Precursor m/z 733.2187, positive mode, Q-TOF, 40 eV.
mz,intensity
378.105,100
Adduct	[2M+Na]+
Formula	C16H16F3N3O3
Precursor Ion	C32H32F6N6NaO6+
Rdbe	9
